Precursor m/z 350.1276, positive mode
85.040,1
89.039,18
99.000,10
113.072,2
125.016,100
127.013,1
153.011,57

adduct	[M+H]+
formula	C17H20ClN3O3
fragments	153.011 C8H6ClO+; 125.016 C7H6Cl+; 89.039 C7H5+
diagnostic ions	125.016 = chlorobenzyl
smiles	CCn1cc(OC2COCC2NC(=O)c2cccc(C)c2Cl)cn1
instrument	Bruker timsTOF Pro 2
collision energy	60 eV
ccs	179.9
